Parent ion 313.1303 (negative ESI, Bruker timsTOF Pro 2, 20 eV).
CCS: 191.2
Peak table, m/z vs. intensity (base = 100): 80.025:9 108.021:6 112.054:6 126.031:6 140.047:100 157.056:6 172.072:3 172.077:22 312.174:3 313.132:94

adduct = [M-H]-
formula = C16H18N4O3
smiles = COC(=O)c1ncn(CC(=O)NC(c2ccccc2)C2CC2)n1
